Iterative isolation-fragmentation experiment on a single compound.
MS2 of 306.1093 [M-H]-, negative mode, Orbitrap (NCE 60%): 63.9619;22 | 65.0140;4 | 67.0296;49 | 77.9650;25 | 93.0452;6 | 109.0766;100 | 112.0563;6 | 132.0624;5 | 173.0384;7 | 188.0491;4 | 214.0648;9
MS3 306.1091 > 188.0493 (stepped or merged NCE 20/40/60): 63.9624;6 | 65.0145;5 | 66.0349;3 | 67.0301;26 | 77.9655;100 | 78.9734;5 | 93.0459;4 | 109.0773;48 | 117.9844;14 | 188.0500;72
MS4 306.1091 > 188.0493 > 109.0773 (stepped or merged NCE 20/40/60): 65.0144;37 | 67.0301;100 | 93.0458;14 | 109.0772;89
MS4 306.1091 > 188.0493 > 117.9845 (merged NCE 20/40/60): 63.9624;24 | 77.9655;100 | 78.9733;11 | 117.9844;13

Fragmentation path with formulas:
C12H18F2N3O2S- -(C6H8F2)-> C6H10N3O2S- -(HNO2S)-> C6H9N2-
FORMULA	C12H19F2N3O2S
SMILES	CC(C)n1cc(S(=O)(=O)NC2CCC(F)(F)CC2)cn1
